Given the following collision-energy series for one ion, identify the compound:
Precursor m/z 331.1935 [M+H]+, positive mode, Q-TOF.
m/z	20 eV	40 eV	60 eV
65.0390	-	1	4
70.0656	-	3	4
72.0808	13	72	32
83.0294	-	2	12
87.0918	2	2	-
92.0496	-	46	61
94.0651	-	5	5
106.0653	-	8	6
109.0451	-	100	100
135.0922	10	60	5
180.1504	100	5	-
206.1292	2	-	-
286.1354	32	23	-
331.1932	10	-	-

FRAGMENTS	286.1354 C16H17FN3O+; 135.0922 C8H11N2+; 109.0451 C7H6F+; 92.0496 C6H6N+; 72.0808 C4H10N+
FORMULA	C18H23FN4O
SMILES	CN(C)CCN(Cc1cccnc1)C(=O)NCc1ccccc1F
